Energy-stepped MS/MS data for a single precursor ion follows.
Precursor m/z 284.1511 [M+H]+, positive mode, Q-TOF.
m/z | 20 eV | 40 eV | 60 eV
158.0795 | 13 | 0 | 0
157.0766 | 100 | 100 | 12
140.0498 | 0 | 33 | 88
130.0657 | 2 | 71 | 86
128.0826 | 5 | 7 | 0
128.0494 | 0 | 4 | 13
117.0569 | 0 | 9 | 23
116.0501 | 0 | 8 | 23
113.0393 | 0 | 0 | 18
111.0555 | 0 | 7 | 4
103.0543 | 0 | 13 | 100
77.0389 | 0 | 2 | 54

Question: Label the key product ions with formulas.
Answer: 157.0766 C10H9N2+; 140.0498 C10H6N+; 128.0494 C9H6N+; 77.0389 C6H5+
Question: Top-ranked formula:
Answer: C15H17N5O
Question: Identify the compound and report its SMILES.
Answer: CCCc1nnc(NCc2c[nH]nc2-c2ccccc2)o1
Question: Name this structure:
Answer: N-[(3-phenyl-1H-pyrazol-4-yl)methyl]-5-propyl-1,3,4-oxadiazol-2-amine
